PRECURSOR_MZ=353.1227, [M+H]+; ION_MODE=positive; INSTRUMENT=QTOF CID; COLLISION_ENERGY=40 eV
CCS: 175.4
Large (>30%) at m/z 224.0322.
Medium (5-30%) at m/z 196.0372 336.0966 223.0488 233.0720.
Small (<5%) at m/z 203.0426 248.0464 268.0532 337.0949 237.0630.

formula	C16H15F3N4O2
rdbe	10
groups	amide; urea; benzene ring; pyridine; pyrrolidine; trifluoromethyl
smiles	C(N)(=O)N1CCC(NC(=O)c2cnc3ccccc3c2C(F)(F)F)C1
